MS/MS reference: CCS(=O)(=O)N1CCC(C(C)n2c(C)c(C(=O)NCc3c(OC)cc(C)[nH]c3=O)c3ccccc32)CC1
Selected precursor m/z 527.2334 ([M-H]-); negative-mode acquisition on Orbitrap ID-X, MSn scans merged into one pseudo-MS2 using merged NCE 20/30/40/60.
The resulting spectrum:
strong (>30%): 130.066 138.056 173.072 376.169 527.232
medium (5-30%): 63.962 123.032 135.033
